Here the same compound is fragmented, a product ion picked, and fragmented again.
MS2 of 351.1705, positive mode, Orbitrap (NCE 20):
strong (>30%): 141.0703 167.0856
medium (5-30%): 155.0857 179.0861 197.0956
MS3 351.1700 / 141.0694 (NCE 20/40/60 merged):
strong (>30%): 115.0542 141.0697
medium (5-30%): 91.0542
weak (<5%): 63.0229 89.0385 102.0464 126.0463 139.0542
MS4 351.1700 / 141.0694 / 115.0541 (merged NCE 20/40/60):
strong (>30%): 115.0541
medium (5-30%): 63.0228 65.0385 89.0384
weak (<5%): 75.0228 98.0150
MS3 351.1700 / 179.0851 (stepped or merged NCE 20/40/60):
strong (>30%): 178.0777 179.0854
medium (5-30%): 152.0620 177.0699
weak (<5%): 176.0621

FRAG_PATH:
C21H23N2O3+, minus C10H14N2O3 gives C11H9+, minus C2H2 gives C9H7+
C21H23N2O3+, minus C7H12N2O3 gives C14H11+
So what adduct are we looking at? [M+H]+
Q: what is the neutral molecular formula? C21H22N2O3
Resolved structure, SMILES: CC(C)c1cc(C(=O)N2CC(OCc3cccc4ccccc34)C2)no1
